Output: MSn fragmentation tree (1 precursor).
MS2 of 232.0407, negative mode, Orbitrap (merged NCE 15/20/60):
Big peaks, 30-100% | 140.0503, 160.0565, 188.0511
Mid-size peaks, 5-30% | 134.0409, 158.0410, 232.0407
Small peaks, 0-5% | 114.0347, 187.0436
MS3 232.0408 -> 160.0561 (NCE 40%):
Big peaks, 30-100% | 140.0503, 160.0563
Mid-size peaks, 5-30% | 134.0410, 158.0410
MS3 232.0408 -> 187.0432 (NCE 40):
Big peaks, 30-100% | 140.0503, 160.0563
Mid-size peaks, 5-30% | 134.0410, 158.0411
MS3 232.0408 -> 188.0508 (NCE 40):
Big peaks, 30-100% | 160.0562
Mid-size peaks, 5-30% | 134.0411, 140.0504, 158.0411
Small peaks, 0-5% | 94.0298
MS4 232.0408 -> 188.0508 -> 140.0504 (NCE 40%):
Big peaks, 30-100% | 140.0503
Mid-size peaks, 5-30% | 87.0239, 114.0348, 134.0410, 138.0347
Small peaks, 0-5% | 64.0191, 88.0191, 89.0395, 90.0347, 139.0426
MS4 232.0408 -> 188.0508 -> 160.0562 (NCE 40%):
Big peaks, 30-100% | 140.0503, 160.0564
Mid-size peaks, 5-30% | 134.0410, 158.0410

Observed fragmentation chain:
C12H7FNO3- -(C2O3)-> C10H7FN-
C12H7FNO3- -(CHO2)-> C11H6FNO-
C12H7FNO3- -(CO2)-> C11H7FNO- -(CHFO)-> C10H6N-
C12H7FNO3- -(CO2)-> C11H7FNO- -(CO)-> C10H7FN-
1. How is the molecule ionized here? [M-H]-
2. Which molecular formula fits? C12H8FNO3
3. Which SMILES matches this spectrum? O=C(O)c1ccc(=O)n(-c2cccc(F)c2)c1
